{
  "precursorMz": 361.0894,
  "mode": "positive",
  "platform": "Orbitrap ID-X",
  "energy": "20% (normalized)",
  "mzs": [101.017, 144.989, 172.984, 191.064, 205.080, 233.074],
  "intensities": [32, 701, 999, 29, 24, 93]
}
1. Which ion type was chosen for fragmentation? [M+H]+
2. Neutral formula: C15H16N6OS2
3. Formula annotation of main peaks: 172.984 C5H5N2OS2+; 144.989 C4H5N2S2+; 101.017 C3H5N2S+
4. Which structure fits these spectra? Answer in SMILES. c1(C)cc(C)c(-n2nnnc2SCC(=O)Nc2nccs2)c(C)c1
